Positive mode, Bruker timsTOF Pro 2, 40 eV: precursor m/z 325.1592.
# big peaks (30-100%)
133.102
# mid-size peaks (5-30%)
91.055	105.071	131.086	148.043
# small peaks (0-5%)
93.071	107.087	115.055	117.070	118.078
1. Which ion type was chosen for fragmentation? [M+H]+
2. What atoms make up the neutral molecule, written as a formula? C16H24N2O3S
3. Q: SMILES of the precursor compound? Cc1cc(C)cc(C(C)NC(=O)CN2CCS(=O)(=O)CC2)c1
